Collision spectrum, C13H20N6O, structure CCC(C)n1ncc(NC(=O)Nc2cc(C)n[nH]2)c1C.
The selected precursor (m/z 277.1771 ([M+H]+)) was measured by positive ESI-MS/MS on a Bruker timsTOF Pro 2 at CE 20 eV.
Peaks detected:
strong (>30%): 98.072 154.134 180.114 221.115 277.178
medium (5-30%): 124.051
weak (<5%): 81.045 259.167
